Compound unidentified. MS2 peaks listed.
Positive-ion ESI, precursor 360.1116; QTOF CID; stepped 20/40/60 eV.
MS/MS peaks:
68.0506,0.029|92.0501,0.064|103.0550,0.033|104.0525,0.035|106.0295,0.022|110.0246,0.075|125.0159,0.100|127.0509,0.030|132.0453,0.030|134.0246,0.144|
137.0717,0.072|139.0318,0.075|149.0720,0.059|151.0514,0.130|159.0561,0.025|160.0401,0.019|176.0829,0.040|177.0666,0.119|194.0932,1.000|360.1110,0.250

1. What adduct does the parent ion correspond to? [M+H]+
2. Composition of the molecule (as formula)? C18H18ClN3O3
3. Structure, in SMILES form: NC(=O)c1ncoc1C1C2CC1N(C(=O)CCc1ccc(Cl)cc1)C2
